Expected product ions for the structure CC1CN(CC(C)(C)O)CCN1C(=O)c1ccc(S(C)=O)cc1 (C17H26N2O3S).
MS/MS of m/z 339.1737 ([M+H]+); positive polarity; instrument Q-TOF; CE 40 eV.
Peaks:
98.097 32 C6H12N+
120.021 15
121.029 44
151.993 88 C7H4O2S+
154.147 25 C9H18N2+
167.016 47 C8H7O2S+
187.099 10 C12H13NO+
195.034 18 C9H9NO2S+
235.067 56 C12H13NO2S+
249.082 26 C13H15NO2S+
263.098 10 C14H17NO2S+
306.140 100 C16H22N2O2S+
324.150 9 C16H24N2O3S+
